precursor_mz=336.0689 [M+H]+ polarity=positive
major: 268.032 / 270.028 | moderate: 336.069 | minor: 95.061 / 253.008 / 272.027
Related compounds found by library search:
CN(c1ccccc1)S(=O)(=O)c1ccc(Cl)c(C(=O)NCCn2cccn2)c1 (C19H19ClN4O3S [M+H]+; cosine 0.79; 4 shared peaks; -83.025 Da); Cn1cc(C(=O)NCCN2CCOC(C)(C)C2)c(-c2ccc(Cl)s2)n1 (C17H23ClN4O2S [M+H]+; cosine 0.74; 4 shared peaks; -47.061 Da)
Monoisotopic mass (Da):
335.0608
Suggest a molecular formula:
C14H14ClN5OS
Assign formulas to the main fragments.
268.032 C11H11ClN3OS+
Structure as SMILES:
COc1ccc(Cl)cc1-c1nnc(SCCn2cccn2)[nH]1
MS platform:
Bruker timsTOF Pro 2
Which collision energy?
20 eV
Collision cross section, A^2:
172.8
